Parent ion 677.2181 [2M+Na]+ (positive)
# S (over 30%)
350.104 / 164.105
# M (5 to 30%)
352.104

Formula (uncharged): C15H21NO5S. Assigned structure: COc1cccc(O)c1S(=O)(=O)N1CCCC1C1CCCO1. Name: 3-methoxy-2-{[2-(oxolan-2-yl)pyrrolidin-1-yl]sulfonyl}phenol. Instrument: Bruker timsTOF Pro 2. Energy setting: 20/40/60 eV combined. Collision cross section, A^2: 238.8.
